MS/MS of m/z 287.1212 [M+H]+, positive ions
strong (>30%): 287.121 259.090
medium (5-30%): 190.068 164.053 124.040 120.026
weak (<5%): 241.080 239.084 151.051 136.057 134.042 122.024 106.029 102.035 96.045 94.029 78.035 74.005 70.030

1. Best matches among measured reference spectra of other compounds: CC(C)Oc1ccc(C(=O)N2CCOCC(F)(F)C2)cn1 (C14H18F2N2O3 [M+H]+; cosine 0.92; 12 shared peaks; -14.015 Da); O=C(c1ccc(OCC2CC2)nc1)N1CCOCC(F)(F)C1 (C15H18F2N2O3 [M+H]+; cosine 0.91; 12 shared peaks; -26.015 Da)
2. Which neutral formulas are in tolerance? C14H20FO3P (+1.8 ppm), C13H16F2N2O3 (+3.6 ppm), C18H19ClO (+5.2 ppm), C17H19O2P (+5.8 ppm), C7H19ClN6O4 (-6.0 ppm); 32 CHNOPSFCl formulas within 10 ppm
3. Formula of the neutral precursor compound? C13H16F2N2O3
4. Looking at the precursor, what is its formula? C13H17F2N2O3+
5. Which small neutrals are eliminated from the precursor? C2H4 (ethylene) to 259.090
6. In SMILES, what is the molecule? CCOc1ccc(C(=O)N2CCOCC(F)(F)C2)cn1
7. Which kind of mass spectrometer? Bruker timsTOF Pro 2
8. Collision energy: 20/40/60 eV combined
9. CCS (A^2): 163.2
